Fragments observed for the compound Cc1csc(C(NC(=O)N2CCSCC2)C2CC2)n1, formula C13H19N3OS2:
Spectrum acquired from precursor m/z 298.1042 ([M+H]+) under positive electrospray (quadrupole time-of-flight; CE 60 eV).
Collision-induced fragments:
# big peaks (>30%)
137.030 [C7H7NS+]	150.038 [C8H8NS+]
# mid-size peaks (5-30%)
72.002 [C3H4S+]	112.022 [C5H6NS+]	113.030 [C5H7NS+]	118.065	136.022 [C7H6NS+]	152.053 [C8H10NS+]
Collision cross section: 168.4
